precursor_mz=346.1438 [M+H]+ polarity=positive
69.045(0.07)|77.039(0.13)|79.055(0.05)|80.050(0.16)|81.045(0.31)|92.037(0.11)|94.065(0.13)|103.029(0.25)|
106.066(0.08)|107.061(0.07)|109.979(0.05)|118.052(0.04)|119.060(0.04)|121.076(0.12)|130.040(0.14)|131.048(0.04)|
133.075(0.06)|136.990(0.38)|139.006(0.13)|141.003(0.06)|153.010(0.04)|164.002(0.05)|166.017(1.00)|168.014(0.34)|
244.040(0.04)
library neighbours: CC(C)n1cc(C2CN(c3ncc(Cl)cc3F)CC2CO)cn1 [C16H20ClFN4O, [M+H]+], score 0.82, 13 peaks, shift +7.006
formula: C17H20ClN5O
fragments: 166.017 C7H5ClN3+; 139.006 C6H4ClN2+; 136.990 C6H2ClN2+; 130.040 C7H4N3+; 103.029 C6H3N2+; 94.065 C6H8N+; 81.045 C4H5N2+; 80.050 C5H6N+
smiles: CC(C)n1cc(C2CN(c3ncc(C#N)cc3Cl)CC2CO)cn1
instrument: Bruker timsTOF Pro 2
collision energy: 60 eV
ccs: 189.9
